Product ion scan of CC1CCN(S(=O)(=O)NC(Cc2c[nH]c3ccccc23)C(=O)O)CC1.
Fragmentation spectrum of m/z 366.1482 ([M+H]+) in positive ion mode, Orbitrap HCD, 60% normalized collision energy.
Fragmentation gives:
idx	m/z	height	assignment
1	56.0492	18	C3H6N+
2	87.0913	34
3	98.0961	28	C6H12N+
4	100.1117	35	C6H14N+
5	115.0539	14	C9H7+
6	117.0570	11	C8H7N+
7	117.0695	5
8	118.0647	84	C8H8N+
9	130.0648	99	C9H8N+
10	132.0804	100	C9H10N+
11	142.0649	27	C10H8N+
12	143.0726	10	C10H9N+
13	144.0804	31	C10H10N+
14	146.0597	69
15	156.0678	10
16	157.0756	40	C10H9N2+
17	158.0834	8	C10H10N2+
18	159.0913	62	C10H11N2+
19	160.0754	14	C10H10NO+
20	170.0597	13	C11H8NO+
